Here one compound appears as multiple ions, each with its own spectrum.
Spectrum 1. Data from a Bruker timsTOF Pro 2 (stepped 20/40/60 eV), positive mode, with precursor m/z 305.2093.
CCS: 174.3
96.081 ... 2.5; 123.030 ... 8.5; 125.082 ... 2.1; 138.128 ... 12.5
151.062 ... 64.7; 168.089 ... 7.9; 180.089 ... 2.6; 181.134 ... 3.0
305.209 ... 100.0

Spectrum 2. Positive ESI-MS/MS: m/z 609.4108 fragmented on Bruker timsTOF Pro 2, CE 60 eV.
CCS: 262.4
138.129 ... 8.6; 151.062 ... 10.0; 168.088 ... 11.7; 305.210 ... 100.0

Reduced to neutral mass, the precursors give 304.2020 from 305.2093 as [M+H]+, 304.2018 from 609.4108 as [2M+H]+.
- Molecular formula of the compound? C15H24N6O
- Fragment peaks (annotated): from the [2M+H]+ precursor, 305.210 C15H25N6O+; 168.088 C6H10N5O+; 151.062 C6H7N4O+; 138.129 C9H16N+
- Annotation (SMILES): CC1CC2(CCNCC2)CN1C(=O)c1nc2n(n1)CCCN2
